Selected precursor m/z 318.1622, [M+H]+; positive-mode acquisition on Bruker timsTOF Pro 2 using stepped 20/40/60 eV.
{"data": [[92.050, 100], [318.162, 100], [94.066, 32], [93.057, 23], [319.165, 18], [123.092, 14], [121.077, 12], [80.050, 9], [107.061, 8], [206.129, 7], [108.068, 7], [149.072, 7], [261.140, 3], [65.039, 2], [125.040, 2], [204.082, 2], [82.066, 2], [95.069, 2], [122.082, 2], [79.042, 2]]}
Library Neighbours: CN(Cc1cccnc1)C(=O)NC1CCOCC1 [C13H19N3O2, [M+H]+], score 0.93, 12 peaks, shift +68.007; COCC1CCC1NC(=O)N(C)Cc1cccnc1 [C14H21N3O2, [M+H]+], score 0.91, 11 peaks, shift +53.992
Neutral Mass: 317.1540
Formula: C17H20FN3O2
Fragments: 123.092 C7H11N2+; 121.077 C7H9N2+; 94.066 C6H8N+
Groups: urea, benzene ring, pyridine, aryl fluoride
Smiles: Fc1ccc(OCC(C)NC(=O)N(C)Cc2cccnc2)cc1
